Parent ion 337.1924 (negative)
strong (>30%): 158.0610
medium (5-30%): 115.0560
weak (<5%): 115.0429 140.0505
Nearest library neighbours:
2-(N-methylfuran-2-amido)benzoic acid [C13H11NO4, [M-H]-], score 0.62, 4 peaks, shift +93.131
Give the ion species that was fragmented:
[M-H]-
Computed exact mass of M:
338.1994
Molecular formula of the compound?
C21H26N2O2
Formula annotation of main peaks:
158.0610 C10H8NO-, 115.0429 C8H5N-
Structure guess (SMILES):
O=C(Cc1cc2ccccc2c(=O)[nH]1)NC1CCCCC12CCCC2
Which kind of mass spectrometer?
Bruker timsTOF Pro 2
Energy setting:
60 eV
Collision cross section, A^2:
193.8
